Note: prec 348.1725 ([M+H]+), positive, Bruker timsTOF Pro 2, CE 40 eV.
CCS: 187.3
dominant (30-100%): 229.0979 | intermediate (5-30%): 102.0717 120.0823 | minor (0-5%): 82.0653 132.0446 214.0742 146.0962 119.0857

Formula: C18H22FN3O3. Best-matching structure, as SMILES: CC(C)c1cccc(-n2cc(O)c(C(=O)N3CC(F)CC3CO)n2)c1.
